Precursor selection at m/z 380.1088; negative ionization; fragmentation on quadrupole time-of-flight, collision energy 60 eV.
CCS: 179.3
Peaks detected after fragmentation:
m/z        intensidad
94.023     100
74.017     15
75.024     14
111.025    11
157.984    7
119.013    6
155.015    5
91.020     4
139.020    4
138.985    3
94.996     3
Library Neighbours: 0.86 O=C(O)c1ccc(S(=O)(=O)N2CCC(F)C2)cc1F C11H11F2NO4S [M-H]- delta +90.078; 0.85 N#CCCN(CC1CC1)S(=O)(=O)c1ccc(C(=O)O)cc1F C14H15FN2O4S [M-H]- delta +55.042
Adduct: [M-H]-
Formula: C17H20FN3O4S
Fragments: 111.025 C6H4FO-, 94.023 C6H3F-, 75.024 C6H3-
Smiles: CC(C)Cn1ncc(NS(=O)(=O)c2ccc(C(=O)O)c(F)c2)c1C1CC1
